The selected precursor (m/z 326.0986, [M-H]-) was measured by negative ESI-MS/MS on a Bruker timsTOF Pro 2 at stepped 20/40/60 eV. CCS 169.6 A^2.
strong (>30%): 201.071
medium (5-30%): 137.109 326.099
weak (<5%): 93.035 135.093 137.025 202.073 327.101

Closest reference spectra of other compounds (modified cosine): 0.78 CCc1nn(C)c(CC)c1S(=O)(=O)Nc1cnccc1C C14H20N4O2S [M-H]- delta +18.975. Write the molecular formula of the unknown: C14H18FN3O3S. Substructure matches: phenol, aniline nitrogen, sulfonamide, benzene ring, pyrazole, aryl fluoride. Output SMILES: CCc1nn(C)c(CC)c1S(=O)(=O)Nc1cc(F)ccc1O.
